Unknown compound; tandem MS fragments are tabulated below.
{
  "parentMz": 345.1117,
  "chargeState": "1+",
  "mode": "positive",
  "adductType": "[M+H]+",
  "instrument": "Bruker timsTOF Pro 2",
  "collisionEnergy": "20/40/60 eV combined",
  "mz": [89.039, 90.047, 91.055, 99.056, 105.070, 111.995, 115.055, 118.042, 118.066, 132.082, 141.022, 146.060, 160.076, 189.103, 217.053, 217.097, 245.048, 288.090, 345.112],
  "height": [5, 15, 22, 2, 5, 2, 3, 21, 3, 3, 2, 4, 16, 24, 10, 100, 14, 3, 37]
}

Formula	C17H17ClN4O2
Smiles	O=C1CN(C(=O)c2ccc(CNc3ncccc3Cl)cc2)CCN1
